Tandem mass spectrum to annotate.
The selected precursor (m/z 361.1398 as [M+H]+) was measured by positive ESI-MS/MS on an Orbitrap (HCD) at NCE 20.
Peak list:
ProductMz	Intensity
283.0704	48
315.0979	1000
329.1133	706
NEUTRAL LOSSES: CH4O (methanol) to 329.1133, C2H6O (ethanol) to 315.0979
FORMULA: C18H20N2O6
NAME: nitrendipine
SMILES: O=C(OCC)C1=C(C)NC(C)=C(C(=O)OC)C1c1cccc([N+](=O)[O-])c1
